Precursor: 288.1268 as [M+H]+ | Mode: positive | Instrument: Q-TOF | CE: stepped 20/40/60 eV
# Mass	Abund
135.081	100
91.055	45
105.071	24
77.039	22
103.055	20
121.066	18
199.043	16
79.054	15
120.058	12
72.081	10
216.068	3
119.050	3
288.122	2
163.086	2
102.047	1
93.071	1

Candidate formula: C13H21NO4S
Assigned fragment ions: 135.081 C9H11O+, 105.071 C8H9+, 103.055 C8H7+, 91.055 C7H7+, 77.039 C6H5+
Any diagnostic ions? 77.039 = phenyl
Structural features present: alcohol, methoxy, sulfonamide, benzene ring
Give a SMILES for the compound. CCC(CO)NS(=O)(=O)c1cc(OC)c(C)cc1C
